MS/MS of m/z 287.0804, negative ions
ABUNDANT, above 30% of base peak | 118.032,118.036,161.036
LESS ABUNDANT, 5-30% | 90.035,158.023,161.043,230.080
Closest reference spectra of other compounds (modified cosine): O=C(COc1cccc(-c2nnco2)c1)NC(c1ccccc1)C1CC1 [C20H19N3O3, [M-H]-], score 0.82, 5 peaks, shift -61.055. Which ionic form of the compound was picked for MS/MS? [M-H]-. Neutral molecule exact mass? 288.0859. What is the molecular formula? C13H12N4O4. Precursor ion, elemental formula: C13H11N4O4-. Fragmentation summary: 230.080 C11H10N4O2-, 161.036 C8H5N2O2-, 118.032 C7H4NO-. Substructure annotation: amide, imide, urea, benzene ring. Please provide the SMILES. O=C(COc1ccc(-c2nnco2)cc1)N1CCNC1=O. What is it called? 1-{2-[4-(1,3,4-oxadiazol-2-yl)phenoxy]acetyl}imidazolidin-2-one. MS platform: Bruker timsTOF Pro 2. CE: stepped 20/40/60 eV. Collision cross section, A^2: 169.5.
